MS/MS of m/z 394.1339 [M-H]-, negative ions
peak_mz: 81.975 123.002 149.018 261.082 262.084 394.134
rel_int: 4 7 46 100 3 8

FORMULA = C20H21N5O2S
FRAGMENTS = 261.082 C12H13N4OS-, 149.018 C7H5N2S-
SMILES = Cc1cccc(NC(=O)N2CCN(C(=O)c3cnc4snc(C)c4c3)CC2)c1
NAME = 4-{3-methyl-[1,2]thiazolo[5,4-b]pyridine-5-carbonyl}-N-(3-methylphenyl)piperazine-1-carboxamide
INSTRUMENT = Bruker timsTOF Pro 2
COLLISION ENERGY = 20/40/60 eV combined
CCS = 208.9
